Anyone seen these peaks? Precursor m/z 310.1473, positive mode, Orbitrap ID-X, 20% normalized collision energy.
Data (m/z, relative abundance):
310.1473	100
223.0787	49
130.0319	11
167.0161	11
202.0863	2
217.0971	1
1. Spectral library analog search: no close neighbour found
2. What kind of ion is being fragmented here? [M+H]+
3. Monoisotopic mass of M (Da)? 309.1399
4. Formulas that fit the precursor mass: C14H17F2N5O (-0.3 ppm), C16H23NO3S (+0.5 ppm), C17H16FN5 (+3.4 ppm), C10H24N5O2PS (+3.9 ppm), C13H21F2NO5 (+4.0 ppm); 13 CHNOPSFCl formulas within 5 ppm
5. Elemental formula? C16H23NO3S
6. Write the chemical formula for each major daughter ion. 223.0787 C12H15O2S+; 167.0161 C8H7O2S+; 130.0319 C5H8NOS+
7. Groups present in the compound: methoxy; benzene ring; morpholine
8. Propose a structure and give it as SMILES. CCCCOc1ccc(C(=S)N2CCOCC2)cc1OC
